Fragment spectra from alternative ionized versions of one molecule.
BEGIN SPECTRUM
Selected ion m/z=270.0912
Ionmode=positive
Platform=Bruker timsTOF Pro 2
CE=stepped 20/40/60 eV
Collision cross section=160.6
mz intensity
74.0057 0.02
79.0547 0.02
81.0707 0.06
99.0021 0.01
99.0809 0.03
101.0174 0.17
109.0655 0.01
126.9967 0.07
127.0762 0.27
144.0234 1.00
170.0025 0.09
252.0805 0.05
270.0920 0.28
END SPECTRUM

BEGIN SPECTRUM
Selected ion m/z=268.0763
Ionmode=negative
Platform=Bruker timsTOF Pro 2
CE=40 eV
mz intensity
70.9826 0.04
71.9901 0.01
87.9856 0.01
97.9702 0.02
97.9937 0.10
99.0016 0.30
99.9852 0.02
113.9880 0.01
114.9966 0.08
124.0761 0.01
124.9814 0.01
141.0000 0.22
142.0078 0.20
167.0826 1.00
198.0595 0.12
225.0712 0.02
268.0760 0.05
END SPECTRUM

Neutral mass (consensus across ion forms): 269.0839 from 270.0912 as [M+H]+; 269.0836 from 268.0763 as [M-H]-
What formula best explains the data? C11H15N3O3S. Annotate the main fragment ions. from the [M-H]- precursor, 142.0078 C4H4N3OS-, 99.0016 C3H3N2S-. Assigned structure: CC1CC(C(=O)Nc2ncc(C(N)=O)s2)CCO1. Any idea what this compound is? 2-(2-methyloxane-4-amido)-1,3-thiazole-5-carboxamide.
